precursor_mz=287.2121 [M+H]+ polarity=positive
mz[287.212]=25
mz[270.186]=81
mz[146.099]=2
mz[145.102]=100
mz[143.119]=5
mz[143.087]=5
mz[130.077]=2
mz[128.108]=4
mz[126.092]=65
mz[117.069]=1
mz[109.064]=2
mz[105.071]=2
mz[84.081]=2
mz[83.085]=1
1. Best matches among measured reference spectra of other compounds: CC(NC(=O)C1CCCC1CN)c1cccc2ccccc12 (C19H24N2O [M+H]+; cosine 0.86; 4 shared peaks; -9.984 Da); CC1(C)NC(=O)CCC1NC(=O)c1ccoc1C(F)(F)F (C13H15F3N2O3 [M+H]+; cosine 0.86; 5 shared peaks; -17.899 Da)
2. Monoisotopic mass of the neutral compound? 286.2045
3. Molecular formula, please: C18H26N2O
4. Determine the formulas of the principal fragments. 270.186 C18H24NO+; 145.102 C11H13+; 126.092 C7H12NO+
5. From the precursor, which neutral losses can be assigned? H3N (ammonia) to 270.186
6. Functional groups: lactam; secondary amine; benzene ring
7. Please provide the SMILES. Cc1ccccc1C1CC(NC2CCC(=O)NC2(C)C)C1
8. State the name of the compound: 6,6-dimethyl-5-{[3-(2-methylphenyl)cyclobutyl]amino}piperidin-2-one
9. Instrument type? Bruker timsTOF Pro 2
10. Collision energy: 20 eV
11. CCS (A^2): 172.5
